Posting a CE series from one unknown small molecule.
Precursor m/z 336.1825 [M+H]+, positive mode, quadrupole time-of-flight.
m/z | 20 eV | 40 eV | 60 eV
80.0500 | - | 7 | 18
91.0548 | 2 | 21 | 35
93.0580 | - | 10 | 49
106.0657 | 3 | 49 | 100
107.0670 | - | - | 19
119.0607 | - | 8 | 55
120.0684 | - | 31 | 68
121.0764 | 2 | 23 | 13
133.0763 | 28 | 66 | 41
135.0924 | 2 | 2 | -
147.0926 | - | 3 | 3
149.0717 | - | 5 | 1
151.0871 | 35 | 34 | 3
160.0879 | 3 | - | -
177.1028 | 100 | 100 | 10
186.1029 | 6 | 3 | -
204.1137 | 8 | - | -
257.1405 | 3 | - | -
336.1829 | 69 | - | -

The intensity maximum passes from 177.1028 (C10H13N2O+) at low energy to 106.0657 (C7H8N+) at high energy.
Main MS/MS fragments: 177.1028 C10H13N2O+, 151.0871 C8H11N2O+, 133.0763 C8H9N2+, 121.0764 C7H9N2+, 120.0684 C7H8N2+, 119.0607 C7H7N2+, 106.0657 C7H8N+, 93.0580 C6H7N+. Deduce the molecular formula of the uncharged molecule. C19H21N5O. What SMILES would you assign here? c1cnccc1CN1CCOCC1c1ncnn1Cc1ccccc1.
